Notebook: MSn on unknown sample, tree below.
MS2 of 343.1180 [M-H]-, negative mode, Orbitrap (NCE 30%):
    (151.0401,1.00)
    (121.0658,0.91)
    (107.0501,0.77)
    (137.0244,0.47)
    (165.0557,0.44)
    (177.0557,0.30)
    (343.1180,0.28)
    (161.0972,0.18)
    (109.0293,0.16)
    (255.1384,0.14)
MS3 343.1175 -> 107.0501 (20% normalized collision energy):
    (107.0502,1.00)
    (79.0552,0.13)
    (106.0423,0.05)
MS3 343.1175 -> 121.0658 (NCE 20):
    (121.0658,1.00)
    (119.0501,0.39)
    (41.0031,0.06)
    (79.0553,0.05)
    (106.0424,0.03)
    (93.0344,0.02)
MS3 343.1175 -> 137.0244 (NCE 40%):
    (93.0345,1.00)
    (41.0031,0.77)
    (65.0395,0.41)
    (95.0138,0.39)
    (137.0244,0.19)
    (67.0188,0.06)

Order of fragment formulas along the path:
C19H19O6- -(C12H12O5)-> C7H7O-
C19H19O6- -(C11H10O5)-> C8H9O-
C19H19O6- -(C12H14O3)-> C7H5O3-
Formula	C19H20O6
Class	Lactones / Gamma butyrolactones
Smiles	CC1CC2(O)OC(=O)C3=C2C(CCC3)C12CC(c1ccoc1)OC2=O
